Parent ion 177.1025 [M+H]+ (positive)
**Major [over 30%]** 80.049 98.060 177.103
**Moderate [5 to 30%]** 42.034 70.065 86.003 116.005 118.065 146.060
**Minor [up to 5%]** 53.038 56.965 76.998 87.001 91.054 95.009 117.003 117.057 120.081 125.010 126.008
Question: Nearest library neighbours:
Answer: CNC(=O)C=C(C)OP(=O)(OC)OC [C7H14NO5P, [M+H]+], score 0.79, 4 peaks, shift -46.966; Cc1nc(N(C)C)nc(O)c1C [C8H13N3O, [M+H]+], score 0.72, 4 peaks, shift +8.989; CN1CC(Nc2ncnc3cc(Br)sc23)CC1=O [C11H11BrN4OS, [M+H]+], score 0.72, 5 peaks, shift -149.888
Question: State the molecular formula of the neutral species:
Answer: C10H12N2O
Question: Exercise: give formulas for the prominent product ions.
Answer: 146.060 C9H8NO+, 118.065 C8H8N+, 98.060 C5H8NO+, 80.049 C5H6N+, 42.034 C2H4N+
Question: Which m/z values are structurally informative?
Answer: 70.065 = pyrrolinium (proline/pyrrolidine immonium)
Question: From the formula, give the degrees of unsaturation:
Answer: 6
Question: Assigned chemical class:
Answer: Organoheterocyclic compounds > Pyridines and derivatives > Pyrrolidinylpyridines
Question: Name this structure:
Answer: cotinine
Question: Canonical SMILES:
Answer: CN1C(=O)CCC1c1cccnc1
Question: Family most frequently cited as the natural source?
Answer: Solanaceae
Question: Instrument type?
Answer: Orbitrap ID-X, MSn scans merged into one pseudo-MS2
Question: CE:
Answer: stepped or merged NCE 20/40/45/60
